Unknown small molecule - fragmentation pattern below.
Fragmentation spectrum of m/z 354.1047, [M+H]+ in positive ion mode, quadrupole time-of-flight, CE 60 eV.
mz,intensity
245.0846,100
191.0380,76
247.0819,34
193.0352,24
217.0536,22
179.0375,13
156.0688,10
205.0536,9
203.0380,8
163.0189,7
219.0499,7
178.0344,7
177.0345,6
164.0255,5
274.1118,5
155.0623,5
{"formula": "C16H20ClN3O2S", "groups": "aniline nitrogen, sulfonamide, benzene ring, pyridine, piperidine, aryl chloride", "smiles": "CS(=O)(=O)NCC1CCCN(c2ccnc3ccc(Cl)cc23)C1"}
